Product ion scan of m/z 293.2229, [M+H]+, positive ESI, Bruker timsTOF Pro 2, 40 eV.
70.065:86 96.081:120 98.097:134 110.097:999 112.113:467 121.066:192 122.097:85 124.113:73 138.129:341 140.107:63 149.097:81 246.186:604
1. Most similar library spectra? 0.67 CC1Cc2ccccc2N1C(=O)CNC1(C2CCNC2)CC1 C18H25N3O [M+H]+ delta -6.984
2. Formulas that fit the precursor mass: C17H28N2O2 (+1.9 ppm), C15H33O3P (-3.8 ppm), C16H33ClO2 (-4.4 ppm), C12H29ClN6 (+4.8 ppm); 8 CHNOPSFCl formulas within 10 ppm
3. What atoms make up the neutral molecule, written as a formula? C17H28N2O2
4. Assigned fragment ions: 246.186 C16H24NO+, 112.113 C7H14N+, 110.097 C7H12N+
5. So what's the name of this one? 4-(2-aminoethyl)-1-[3-(2-methylphenoxy)propyl]piperidin-4-ol
6. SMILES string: c1cccc(C)c1OCCCN1CCC(O)(CCN)CC1
